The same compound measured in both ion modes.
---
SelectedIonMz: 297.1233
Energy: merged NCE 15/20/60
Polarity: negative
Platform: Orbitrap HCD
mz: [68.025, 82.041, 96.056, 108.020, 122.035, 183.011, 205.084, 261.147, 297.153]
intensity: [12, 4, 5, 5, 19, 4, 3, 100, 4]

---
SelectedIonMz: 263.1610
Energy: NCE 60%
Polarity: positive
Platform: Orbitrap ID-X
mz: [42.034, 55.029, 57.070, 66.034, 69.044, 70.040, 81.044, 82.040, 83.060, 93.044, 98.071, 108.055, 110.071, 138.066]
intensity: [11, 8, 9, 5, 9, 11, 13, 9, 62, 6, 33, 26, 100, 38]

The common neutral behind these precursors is 262.1539 from 297.1233 as [M+Cl]-, 262.1537 from 263.1610 as [M+H]+.
{"formula": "C12H18N6O", "fragments": "from the [M+H]+ precursor, 138.066 C6H8N3O+, 110.071 C5H8N3+, 108.055 C5H6N3+, 98.071 C4H8N3+, 83.060 C4H7N2+", "smiles": "Cc1cc(NC(=O)Cn2cncn2)n(C(C)(C)C)n1", "name": "N-(1-tert-butyl-3-methyl-1H-pyrazol-5-yl)-2-(1H-1,2,4-triazol-1-yl)acetamide"}
